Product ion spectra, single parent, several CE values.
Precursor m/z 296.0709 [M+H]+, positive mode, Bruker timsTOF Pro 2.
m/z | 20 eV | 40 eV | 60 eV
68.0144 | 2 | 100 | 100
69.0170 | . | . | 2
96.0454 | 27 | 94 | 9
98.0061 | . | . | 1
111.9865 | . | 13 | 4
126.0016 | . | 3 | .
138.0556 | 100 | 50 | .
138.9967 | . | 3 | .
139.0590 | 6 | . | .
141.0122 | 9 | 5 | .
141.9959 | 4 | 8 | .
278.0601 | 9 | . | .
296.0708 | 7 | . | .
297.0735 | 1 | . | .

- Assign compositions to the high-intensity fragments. 138.0556 C7H8NO2+, 111.9865 C4H2NOS+, 96.0454 C5H6NO+
- Proposed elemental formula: C12H13N3O4S
- Which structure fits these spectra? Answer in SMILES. C(C)c1noc(C)c1C(=O)NCc1nc(C(=O)O)cs1
